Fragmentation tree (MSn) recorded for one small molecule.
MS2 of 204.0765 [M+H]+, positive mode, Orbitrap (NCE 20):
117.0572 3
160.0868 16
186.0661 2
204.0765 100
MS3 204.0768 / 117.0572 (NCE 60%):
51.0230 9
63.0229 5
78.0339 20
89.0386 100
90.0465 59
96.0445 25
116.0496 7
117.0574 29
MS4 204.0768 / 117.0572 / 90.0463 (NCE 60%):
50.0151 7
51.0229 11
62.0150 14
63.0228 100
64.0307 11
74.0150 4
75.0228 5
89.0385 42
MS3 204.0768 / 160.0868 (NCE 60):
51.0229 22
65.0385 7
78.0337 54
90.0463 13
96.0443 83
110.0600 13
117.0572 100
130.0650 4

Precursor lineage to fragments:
C10H10N3O2+, minus CO2 gives C9H10N3+
formula	C10H9N3O2
smiles	Cc1c(C(=O)O)cnn1-c1ccccn1
